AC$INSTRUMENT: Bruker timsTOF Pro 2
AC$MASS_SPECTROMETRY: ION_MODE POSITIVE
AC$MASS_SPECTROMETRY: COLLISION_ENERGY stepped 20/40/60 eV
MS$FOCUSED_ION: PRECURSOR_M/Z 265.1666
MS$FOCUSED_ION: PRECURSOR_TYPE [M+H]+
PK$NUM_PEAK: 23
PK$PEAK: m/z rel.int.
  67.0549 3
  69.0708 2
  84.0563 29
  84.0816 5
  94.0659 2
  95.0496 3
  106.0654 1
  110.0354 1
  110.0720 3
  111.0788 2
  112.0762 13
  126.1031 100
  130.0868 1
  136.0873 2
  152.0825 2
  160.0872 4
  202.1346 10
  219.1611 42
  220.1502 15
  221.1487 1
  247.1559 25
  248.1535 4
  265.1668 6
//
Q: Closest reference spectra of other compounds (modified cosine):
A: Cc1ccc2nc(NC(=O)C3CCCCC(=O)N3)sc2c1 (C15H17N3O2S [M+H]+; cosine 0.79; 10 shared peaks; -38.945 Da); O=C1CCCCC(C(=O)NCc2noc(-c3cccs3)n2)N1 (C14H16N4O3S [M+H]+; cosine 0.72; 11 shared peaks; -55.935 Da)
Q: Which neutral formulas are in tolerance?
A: C10H21FN4O3 (-1.7 ppm), C13H20N4O2 (+2.6 ppm), C8H21ClN8 (+5.9 ppm), C12H24O6 (+7.7 ppm); 7 CHNOPSFCl formulas within 10 ppm
Q: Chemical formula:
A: C13H20N4O2
Q: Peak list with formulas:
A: 247.1559 C13H19N4O+, 219.1611 C12H19N4+, 202.1346 C12H16N3+, 160.0872 C9H10N3+, 126.1031 C6H12N3+, 112.0762 C6H10NO+, 84.0816 C5H10N+, 84.0563 C3H6N3+
Q: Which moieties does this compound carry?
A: amide; lactam; pyrazole
Q: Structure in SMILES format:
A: CC(C)c1cc(NC(=O)C2CCCCC(=O)N2)[nH]n1
